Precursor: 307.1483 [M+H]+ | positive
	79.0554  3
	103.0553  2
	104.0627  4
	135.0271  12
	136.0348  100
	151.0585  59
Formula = C16H22N2O2S
Smiles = CSc1ccccc1C(C)NC(=O)NC1C=CC(CO)C1
Instrument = Bruker timsTOF Pro 2
Collision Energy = 40 eV
Ccs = 170.8
